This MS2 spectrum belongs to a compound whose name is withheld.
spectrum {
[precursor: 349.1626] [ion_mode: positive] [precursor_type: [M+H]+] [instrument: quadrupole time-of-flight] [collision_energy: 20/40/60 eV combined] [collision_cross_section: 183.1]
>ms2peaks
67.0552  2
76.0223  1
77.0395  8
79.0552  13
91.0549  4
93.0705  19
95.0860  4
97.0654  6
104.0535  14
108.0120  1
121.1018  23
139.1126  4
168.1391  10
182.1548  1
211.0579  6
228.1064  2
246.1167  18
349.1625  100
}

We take [M+H]+, so the intact neutral weighs 349.1626 - 1.0073 = 348.1553 Da.
Filtering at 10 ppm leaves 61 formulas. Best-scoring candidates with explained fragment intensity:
C13H22F2N6OS +2.7 ppm, 87%
C15H28N2O3S2 +3.4 ppm, 100%
C13H17FN10O -5.1 ppm, 82%
C16H21FN6S +6.0 ppm, 84%
Best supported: C15H28N2O3S2, mass error +3.4 ppm, RDBE 3.
Subformula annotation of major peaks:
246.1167 C11H20NO3S+, loss of C4H9NS
168.1391 C10H18NO+, loss of C5H11NO2S2
121.1018 C9H13+, loss of C6H16N2O3S2
104.0535 C4H10NS+, loss of C11H19NO3S
93.0705 C7H9+, loss of C8H20N2O3S2
79.0552 C6H7+, loss of C9H22N2O3S2
77.0395 C6H5+, loss of C9H24N2O3S2
Structural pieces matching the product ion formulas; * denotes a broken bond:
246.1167 *S(=O)(=O)CCNC1CCC2(CCCO2)CC1
168.1391 *CNC1CCC2(CCCO2)CC1
104.0535 *N1CCSCC1
Match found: C15H28N2O3S2 / O1CCCC12CCC(NCCS(=O)(=O)N1CCSCC1)CC2
Some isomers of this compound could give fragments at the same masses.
